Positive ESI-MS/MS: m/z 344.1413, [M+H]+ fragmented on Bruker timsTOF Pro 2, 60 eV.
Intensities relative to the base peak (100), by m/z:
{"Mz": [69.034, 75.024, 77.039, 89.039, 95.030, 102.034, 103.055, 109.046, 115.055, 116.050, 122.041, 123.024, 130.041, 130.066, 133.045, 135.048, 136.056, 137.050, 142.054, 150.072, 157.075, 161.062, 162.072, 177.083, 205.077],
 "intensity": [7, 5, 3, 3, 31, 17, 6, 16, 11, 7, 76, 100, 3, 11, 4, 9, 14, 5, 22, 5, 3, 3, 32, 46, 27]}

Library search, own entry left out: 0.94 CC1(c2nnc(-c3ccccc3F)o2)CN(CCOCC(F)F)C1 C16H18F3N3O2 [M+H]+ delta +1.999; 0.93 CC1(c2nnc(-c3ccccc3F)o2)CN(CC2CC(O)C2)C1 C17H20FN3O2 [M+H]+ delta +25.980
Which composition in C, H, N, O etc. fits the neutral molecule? C18H18FN3O3
Name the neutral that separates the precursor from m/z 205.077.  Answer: C7H9NO2
Degrees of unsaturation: 11
Connectivity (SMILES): C(C)(OCC#C)C(=O)N1CC(C)(c2nnc(-c3ccccc3F)o2)C1
